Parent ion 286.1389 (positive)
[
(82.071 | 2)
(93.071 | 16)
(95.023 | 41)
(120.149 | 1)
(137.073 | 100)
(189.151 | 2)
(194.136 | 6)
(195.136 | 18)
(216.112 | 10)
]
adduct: [M+Na]+
neutral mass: 263.1495
formula: C11H17N7O
smiles: CC(C)n1ccc(C(=O)NC(C)(C)c2nnn[nH]2)n1
name: 1-(propan-2-yl)-N-[2-(1H-1,2,3,4-tetrazol-5-yl)propan-2-yl]-1H-pyrazole-3-carboxamide
instrument: Bruker timsTOF Pro 2
collision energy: 40 eV
ccs: 175.1
